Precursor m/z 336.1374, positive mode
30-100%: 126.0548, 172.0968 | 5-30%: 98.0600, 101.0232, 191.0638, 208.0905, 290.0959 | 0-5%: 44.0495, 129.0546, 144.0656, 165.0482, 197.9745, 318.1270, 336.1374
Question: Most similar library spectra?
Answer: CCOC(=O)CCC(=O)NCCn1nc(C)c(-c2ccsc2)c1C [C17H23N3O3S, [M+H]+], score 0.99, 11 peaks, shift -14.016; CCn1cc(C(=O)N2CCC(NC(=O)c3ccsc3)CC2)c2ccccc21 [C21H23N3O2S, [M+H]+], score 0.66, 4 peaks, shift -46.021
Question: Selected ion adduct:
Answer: [M+H]+
Question: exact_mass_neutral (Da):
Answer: 335.1304
Question: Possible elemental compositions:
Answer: C16H21N3O3S (-0.7 ppm), C13H19F2N3O5 (+2.5 ppm), C11H24F3N3OS2 (-3.5 ppm), C9H24ClFN5O3P (+3.6 ppm); 31 CHNOPSFCl formulas within 5 ppm
Question: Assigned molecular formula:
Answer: C16H21N3O3S
Question: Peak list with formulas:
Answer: 290.0959 C14H16N3O2S+; 208.0905 C10H14N3S+; 191.0638 C10H11N2S+; 172.0968 C8H14NO3+; 165.0482 C8H9N2S+; 126.0548 C6H8NO2+; 101.0232 C4H5O3+; 98.0600 C5H8NO+
Question: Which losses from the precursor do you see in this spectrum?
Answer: C2H6O (ethanol) to 290.0959
Question: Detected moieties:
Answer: ester, amide, thiophene, pyrazole
Question: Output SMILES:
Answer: CCOC(=O)CCC(=O)NCCn1nc(-c2cccs2)cc1C
Question: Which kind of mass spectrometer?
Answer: Orbitrap ID-X
Question: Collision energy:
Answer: 30% (normalized)
